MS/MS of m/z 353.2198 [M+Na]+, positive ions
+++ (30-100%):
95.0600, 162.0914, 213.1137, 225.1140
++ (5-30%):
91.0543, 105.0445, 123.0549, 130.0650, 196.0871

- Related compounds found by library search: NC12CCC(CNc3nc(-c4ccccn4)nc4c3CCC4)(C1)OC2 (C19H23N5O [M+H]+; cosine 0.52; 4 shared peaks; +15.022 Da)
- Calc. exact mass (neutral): 330.2307
- Possible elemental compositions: C20H30N2O2 (-0.5 ppm), C13H30N8S (-2.5 ppm), C15H30F4N2O (+3.5 ppm), C17H31FN2O3 (-3.9 ppm); 7 CHNOPSFCl formulas within 5 ppm
- Write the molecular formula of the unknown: C20H30N2O2
- Hydrogen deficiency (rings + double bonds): 7
- Connectivity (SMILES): CC(C)(C)CC(=O)NCC(=O)N1CCCC1CCc1ccccc1
- Instrument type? Orbitrap ID-X
- CE: 60% (normalized)
